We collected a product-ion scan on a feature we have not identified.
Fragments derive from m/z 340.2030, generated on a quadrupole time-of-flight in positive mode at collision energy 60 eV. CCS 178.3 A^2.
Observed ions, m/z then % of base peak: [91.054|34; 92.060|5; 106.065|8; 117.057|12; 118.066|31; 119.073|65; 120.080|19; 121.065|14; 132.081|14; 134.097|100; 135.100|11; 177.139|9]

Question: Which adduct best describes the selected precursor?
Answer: [M+H]+
Question: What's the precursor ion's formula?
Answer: C20H26N3O2+
Question: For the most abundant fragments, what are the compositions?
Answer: 134.097 C9H12N+, 132.081 C9H10N+, 119.073 C8H9N+, 118.066 C8H8N+, 91.054 C7H7+
Question: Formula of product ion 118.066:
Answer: C8H8N+
Question: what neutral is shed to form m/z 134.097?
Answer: C11H14N2O2
Question: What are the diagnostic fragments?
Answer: 91.054 = benzyl/tropylium
Question: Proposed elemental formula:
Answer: C20H25N3O2
Question: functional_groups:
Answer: methoxy, aniline nitrogen, urea, benzene ring, piperazine
Question: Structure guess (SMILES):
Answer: COc1cccc(CNC(=O)N2CCN(c3ccccc3C)CC2)c1
Question: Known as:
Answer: N-[(3-methoxyphenyl)methyl]-4-(2-methylphenyl)piperazine-1-carboxamide
